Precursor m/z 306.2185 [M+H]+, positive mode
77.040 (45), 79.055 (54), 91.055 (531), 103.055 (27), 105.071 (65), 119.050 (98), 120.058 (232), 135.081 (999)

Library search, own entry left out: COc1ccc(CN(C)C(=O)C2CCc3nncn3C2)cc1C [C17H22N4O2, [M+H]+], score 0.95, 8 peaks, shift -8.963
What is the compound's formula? C17H27N3O2
Can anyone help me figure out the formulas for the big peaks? 135.081 C9H11O+, 119.050 C8H7O+, 105.071 C8H9+, 91.055 C7H7+, 79.055 C6H7+
To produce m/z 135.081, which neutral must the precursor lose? C8H17N3O
Key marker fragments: 91.055 = benzyl/tropylium, 77.040 = phenyl
Compound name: 3-[(dimethylamino)methyl]-N-[(4-methoxy-3-methylphenyl)methyl]pyrrolidine-1-carboxamide
Which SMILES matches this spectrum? C(C1CCN(C(=O)NCc2ccc(OC)c(C)c2)C1)N(C)C
Instrument: Bruker timsTOF Pro 2
Collision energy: 60 eV
Collision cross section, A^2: 171.3
